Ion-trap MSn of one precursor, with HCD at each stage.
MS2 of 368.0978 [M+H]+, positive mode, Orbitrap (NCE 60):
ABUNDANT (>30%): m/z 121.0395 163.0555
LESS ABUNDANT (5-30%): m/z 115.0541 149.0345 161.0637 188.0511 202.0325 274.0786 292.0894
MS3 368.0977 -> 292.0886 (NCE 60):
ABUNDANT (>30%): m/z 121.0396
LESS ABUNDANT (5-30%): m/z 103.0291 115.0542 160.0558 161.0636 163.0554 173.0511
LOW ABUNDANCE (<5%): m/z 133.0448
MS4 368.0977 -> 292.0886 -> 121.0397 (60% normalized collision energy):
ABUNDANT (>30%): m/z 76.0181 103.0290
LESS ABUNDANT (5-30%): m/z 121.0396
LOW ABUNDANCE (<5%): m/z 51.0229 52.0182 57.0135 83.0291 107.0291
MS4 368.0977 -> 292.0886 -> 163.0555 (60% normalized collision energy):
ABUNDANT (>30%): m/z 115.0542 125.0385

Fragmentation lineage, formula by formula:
C18H15FN5OS+ -(CH4N2S)-> C17H11FN3O+ -(C11H6FN)-> C6H5N2O+
- Formula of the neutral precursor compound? C18H14FN5OS
- Chemotaxonomic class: Benzenoids > Benzene and substituted derivatives > Anilides
- Exam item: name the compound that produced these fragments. Atabecestat
- Structure, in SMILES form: CC1(c2cc(NC(=O)c3ccc(C#N)cn3)ccc2F)C=CSC(N)=N1
